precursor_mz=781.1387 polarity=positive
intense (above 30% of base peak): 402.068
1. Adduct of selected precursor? [2M+Na]+
2. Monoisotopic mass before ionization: 379.0757
3. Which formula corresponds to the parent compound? C17H18ClN3O3S
4. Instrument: Bruker timsTOF Pro 2
5. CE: stepped 20/40/60 eV
6. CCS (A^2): 264.6
